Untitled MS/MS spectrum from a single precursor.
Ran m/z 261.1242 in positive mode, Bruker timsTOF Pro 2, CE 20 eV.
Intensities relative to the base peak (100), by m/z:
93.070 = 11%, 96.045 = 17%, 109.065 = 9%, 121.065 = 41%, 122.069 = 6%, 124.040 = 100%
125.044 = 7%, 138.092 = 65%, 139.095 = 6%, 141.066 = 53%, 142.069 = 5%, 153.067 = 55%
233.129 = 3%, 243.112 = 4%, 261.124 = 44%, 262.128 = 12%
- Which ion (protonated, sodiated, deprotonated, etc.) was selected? [M+H-H2O]+
- Which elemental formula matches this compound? C14H18N2O4
- Which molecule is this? 6-[2-(5-methyl-1,2-oxazol-3-yl)acetyl]-6-azaspiro[2.5]octane-1-carboxylic acid
- Suggested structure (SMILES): Cc1cc(CC(=O)N2CCC3(CC2)CC3C(=O)O)no1
